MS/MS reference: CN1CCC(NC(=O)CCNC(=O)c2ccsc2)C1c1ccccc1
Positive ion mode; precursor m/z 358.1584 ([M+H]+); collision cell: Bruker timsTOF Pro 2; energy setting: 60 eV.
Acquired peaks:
STRONG at m/z 110.9901.
MEDIUM at m/z 82.9948	91.0541	115.0544	117.0701	128.0626	129.0699	134.0969	158.0969	160.1126.
WEAK at m/z 118.0683	143.0729	144.0809	145.0887	146.0959.
